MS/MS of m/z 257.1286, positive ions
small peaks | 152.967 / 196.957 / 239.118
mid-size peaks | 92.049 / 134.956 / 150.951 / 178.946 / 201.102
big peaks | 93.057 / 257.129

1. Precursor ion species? [M+H]+
2. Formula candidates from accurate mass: C15H16N2O2 (+0.6 ppm), C7H20N4O4S (+3.1 ppm), C9H22Cl2N4 (-3.2 ppm); 10 CHNOPSFCl formulas within 5 ppm
3. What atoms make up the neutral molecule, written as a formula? C15H16N2O2
4. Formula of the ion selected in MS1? C15H17N2O2+
5. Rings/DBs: 9
6. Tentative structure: c1ccc(OCc2cccnc2)cc1NC(=O)CC
7. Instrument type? Orbitrap ID-X
8. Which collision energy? NCE 20%
